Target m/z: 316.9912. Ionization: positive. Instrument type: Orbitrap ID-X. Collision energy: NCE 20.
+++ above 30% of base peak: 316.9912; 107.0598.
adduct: [M+H]+
formula: C12H10Cl2N2O2S
smiles: O=S(=O)(NCc1ccncc1)c1cc(Cl)ccc1Cl
